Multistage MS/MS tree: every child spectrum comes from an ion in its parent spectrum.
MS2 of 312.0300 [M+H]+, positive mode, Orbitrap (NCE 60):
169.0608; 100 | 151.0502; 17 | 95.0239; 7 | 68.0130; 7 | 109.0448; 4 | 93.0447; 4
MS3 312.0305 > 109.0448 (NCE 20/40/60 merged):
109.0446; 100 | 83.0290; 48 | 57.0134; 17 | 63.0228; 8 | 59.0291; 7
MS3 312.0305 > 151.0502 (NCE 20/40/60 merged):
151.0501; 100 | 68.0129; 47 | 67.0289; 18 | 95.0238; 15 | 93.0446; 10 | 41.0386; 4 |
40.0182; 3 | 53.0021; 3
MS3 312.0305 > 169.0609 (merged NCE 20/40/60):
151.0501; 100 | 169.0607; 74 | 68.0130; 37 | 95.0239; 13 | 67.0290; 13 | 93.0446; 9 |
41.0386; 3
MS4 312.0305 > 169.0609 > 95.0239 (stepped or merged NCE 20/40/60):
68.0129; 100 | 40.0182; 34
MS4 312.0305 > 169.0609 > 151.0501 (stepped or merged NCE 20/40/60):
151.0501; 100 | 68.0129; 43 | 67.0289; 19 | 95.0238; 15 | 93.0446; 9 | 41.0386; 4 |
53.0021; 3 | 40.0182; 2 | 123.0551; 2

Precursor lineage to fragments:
C13H12Cl2N3O2+ -(C6H5Cl2N)-> C7H7N2O2+
Q: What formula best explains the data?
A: C13H11Cl2N3O2
Q: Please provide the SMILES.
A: O=C(Nc1ccc(Cl)cc1Cl)c1cc2n(n1)CCCO2
